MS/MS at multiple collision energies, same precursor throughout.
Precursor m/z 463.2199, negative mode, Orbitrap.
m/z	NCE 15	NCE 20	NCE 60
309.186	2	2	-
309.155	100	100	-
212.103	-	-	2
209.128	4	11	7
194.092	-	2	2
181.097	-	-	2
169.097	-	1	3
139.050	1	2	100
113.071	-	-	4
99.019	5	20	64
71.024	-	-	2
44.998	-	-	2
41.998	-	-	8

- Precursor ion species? [M+HCOO]-
- Assigned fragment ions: 139.050 C6H7N2O2-; 99.019 C3H3N2O2-
- Best-fit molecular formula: C21H30N4O5
- Identify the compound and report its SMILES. CC(C)CC(NC(=O)C1CCCN1C(=O)OCc1ccccc1)C(=O)NCC(N)=O
- Can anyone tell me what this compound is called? Z-Pro-leu-gly-NH2
